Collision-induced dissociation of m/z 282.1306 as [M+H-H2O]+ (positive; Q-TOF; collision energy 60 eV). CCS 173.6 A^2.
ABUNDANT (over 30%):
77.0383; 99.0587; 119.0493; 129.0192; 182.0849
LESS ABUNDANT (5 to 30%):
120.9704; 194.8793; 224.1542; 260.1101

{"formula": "C15H19F2NO3", "groups": "amide; alcohol; methoxy; benzene ring", "smiles": "COc1ccc(NC(=O)C2CCC(F)(F)CC2)cc1CO"}
